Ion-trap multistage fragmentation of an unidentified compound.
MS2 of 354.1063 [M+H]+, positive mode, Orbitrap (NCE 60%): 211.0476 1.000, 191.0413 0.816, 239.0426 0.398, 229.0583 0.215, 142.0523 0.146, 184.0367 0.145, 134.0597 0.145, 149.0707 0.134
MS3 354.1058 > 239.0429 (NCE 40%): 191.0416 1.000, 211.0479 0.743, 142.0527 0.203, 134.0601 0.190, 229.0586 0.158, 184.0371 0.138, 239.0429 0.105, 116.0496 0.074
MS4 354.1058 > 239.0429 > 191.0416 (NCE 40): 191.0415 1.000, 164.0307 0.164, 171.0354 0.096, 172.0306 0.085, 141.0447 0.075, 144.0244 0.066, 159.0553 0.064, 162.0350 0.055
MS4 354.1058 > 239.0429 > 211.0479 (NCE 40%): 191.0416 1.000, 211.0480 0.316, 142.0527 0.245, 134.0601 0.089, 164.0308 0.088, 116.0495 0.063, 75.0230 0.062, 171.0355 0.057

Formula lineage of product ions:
C16H15F3N3O3+ -(C5H9NO2)-> C11H6F3N2O+ -(CHFO)-> C10H5F2N2+
C16H15F3N3O3+ -(C5H9NO2)-> C11H6F3N2O+ -(CO)-> C10H6F3N2+
1. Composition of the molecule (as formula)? C16H14F3N3O3
2. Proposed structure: O=C(O)C1CCN(C(=O)c2cccc(-n3ccc(C(F)(F)F)n3)c2)C1
